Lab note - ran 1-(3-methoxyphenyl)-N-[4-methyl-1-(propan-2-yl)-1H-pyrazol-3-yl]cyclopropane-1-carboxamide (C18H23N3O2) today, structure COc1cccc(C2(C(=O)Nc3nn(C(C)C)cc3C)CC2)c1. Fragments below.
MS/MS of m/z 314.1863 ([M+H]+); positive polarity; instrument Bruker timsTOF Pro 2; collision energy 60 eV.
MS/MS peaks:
M/Z  int
91.0548  100
115.0549  64
132.0577  33
131.0496  31
107.0493  23
117.0703  20
104.0623  17
147.0810  14
103.0546  11
77.0387  9
210.1034  8
211.0874  7
183.0924  7
128.0627  6
119.0861  5
130.0661  5
